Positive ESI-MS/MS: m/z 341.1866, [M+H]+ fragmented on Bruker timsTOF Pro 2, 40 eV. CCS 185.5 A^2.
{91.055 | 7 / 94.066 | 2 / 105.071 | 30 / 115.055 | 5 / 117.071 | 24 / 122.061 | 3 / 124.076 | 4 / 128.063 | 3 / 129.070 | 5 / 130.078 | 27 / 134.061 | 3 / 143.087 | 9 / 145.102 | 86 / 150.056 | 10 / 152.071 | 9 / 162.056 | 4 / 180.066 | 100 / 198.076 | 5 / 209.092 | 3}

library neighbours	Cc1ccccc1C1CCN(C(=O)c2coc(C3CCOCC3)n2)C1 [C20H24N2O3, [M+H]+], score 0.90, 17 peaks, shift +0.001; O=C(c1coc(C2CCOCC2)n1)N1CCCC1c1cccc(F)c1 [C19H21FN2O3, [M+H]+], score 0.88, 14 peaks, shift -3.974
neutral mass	340.1787
candidate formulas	C20H24N2O3 (+1.9 ppm), C12H29ClN6OS (-5.5 ppm), C20H24F4 (-6.1 ppm); 41 CHNOPSFCl formulas within 10 ppm
formula	C20H24N2O3
precursor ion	C20H25N2O3+
groups	amide, benzene ring, pyrrolidine
smiles	C(=O)(c1coc(C2CCOCC2)n1)N1CCCC1c1ccccc1C
